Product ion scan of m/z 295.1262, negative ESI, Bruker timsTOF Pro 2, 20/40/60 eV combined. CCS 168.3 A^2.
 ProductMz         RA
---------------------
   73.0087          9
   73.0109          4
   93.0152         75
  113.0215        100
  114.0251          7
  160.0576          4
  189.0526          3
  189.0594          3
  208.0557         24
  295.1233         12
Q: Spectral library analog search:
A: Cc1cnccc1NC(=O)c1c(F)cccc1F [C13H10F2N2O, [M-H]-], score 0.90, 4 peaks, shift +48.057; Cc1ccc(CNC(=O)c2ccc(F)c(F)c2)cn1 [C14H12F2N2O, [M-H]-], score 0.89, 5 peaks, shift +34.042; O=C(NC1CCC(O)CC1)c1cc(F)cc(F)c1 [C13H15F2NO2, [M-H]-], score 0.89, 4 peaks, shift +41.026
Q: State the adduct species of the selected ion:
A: [M-H]-
Q: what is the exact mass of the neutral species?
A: 296.1336
Q: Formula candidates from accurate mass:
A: C15H18F2N2O2 (-0.5 ppm), C8H18F2N8S (-2.8 ppm), C11H25N2O3PS (+3.8 ppm), C18H20N2S (-4.2 ppm); 28 CHNOPSFCl formulas within 10 ppm
Q: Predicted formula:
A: C15H18F2N2O2
Q: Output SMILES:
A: O=C(NC(c1cc(F)ccc1F)C1CC1)N1CCOCC1
